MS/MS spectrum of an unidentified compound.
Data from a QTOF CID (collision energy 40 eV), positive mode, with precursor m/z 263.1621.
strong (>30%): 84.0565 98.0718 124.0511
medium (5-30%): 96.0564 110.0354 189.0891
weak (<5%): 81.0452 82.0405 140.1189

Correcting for [M+H]+, the parent compound comes out at 263.1621 - 1.0073 = 262.1548 Da.
My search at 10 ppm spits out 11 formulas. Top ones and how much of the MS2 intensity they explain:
C14H21F3O +1.4 ppm, 98%
C9H19FN6O2 -2.0 ppm, 96%
C12H18N6O +2.3 ppm, 100%
C16H22O3 -7.9 ppm, 98%
C12H18N6O and C16H22O3 tie on the fragments. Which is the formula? C12H18N6O (+2.3 ppm, RDBE 7).
Main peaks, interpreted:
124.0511 C5H6N3O+, loss of C7H13N3
110.0354 C4H4N3O+, loss of C8H15N3
98.0718 C4H8N3+, loss of C8H11N3O
96.0564 C4H6N3+, loss of C8H13N3O
84.0565 C3H6N3+, loss of C9H13N3O
Record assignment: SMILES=Cc1cc(NC(=O)Nc2cnn(C(C)(C)C)c2)[nH]n1; formula=C12H18N6O
